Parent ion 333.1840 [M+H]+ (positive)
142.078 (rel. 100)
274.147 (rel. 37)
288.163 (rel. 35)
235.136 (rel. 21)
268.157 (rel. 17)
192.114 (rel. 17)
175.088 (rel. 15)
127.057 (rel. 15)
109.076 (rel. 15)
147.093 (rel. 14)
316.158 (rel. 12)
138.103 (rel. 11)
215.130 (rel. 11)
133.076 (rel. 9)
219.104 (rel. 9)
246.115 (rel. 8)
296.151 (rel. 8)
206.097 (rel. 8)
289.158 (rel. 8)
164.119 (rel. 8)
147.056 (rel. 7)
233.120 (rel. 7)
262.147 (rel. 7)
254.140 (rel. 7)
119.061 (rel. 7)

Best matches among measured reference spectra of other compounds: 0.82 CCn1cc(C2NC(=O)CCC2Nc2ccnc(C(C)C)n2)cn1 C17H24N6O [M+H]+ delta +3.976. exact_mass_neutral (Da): 332.1761. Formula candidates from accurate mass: C16H21FN6O (+1.9 ppm), C15H26ClFN4O (-3.6 ppm), C11H21F5N6 (+5.8 ppm), C11H27F2N4O3P (-6.5 ppm), C15H28F4OS (-9.0 ppm); 34 CHNOPSFCl formulas within 10 ppm. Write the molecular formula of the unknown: C16H21FN6O. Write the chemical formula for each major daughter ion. 288.163 C15H19FN5+; 274.147 C14H17FN5+; 192.114 C10H14N3O+; 175.088 C10H11N2O+; 142.078 C6H9FN3+. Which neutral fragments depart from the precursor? CH3NO (formamide (or NH3 + CO)) to 288.163. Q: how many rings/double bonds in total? 9. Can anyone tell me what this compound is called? (5R,6S)-6-(1-ethyl-1H-pyrazol-4-yl)-5-[(6-ethyl-5-fluoropyrimidin-4-yl)amino]piperidin-2-one. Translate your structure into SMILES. C(C)n1cc(C2NC(=O)CCC2Nc2ncnc(CC)c2F)cn1. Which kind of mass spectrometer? Bruker timsTOF Pro 2. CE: 40 eV. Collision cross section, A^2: 182.5.
